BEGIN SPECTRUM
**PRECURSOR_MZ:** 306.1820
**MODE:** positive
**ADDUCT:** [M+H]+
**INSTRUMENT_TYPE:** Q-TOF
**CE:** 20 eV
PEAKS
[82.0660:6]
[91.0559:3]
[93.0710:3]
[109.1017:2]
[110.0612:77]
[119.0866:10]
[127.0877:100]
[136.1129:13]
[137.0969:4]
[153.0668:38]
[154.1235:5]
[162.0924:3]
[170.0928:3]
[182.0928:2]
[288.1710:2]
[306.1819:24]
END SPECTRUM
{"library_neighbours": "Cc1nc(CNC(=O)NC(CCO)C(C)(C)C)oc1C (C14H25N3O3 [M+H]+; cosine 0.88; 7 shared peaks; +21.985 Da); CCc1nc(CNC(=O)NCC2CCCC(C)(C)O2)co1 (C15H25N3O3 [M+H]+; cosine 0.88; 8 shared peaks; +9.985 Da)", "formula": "C16H23N3O3", "smiles": "CCc1nc(CNC(=O)NCC23CC2COC32CCC2)co1"}
